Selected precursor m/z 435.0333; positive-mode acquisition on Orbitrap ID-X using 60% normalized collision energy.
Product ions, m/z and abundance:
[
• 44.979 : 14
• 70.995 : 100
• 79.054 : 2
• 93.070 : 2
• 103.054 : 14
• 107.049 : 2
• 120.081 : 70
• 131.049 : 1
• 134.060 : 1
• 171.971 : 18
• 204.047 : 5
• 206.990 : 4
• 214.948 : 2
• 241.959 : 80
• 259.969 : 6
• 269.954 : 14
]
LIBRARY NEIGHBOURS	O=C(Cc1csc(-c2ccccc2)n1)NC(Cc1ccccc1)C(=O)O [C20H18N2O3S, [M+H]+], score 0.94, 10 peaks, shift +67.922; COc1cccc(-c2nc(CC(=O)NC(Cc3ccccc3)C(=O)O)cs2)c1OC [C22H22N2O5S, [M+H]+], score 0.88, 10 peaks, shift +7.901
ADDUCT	[M+H]+
FORMULA	C20H16Cl2N2O3S
PRECURSOR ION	C20H17Cl2N2O3S+
DIAGNOSTIC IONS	120.081 = phenylalanine immonium
SMILES	O=C(Cc1csc(-c2c(Cl)cccc2Cl)n1)NC(Cc1ccccc1)C(=O)O
